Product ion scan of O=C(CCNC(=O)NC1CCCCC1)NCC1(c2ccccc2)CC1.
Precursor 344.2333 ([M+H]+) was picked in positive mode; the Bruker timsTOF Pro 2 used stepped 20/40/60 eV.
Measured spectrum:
peak_mz       norm. int.
72.0449       4
83.0862       2
89.0712       2
91.0547       29
100.1124      5
103.0548      19
106.0657      3
115.0534      3
116.0624      5
129.0706      5
131.0861      52
148.1128      49
172.1127      3
190.1232      4
197.1294      3
202.1234      3
219.1500      100
245.1289      7
CCS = 194.1
